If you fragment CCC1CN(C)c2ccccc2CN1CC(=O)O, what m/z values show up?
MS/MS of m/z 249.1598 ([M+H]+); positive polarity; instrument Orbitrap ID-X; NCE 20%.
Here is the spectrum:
**+++ [over 30%]** 128.071 [C6H10NO2+] 134.096 [C9H12N+] 174.128 [C12H16N+] 249.159 [C14H21N2O2+]
**++ [5 to 30%]** 82.065 [C5H8N+] 84.081 [C5H10N+] 122.096 [C8H12N+] 162.128 [C11H16N+]
**+ [up to 5%]** 100.076 [C5H10NO+] 120.081 [C8H10N+] 130.086 [C6H12NO2+] 144.102 [C7H14NO2+] 159.104 [C11H13N+] 190.147 [C12H18N2+]
